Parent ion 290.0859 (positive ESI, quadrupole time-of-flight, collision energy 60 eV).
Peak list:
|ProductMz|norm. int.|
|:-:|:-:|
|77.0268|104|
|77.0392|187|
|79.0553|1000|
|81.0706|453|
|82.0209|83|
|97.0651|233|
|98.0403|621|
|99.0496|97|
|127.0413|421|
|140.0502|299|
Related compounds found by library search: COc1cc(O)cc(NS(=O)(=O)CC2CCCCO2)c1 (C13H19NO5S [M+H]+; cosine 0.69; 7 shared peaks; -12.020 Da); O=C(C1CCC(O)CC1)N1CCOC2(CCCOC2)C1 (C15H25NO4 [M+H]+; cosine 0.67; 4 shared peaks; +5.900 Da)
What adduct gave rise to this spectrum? [M+H]+
Best-fit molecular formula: C12H16FNO4S
Major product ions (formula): 98.0403 C5H5FN+, 97.0651 C6H9O+, 81.0706 C6H9+
Moieties: phenol; aniline nitrogen; sulfonamide; benzene ring; aryl fluoride
What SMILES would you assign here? O=S(=O)(CC1CCCCO1)Nc1cc(O)cc(F)c1
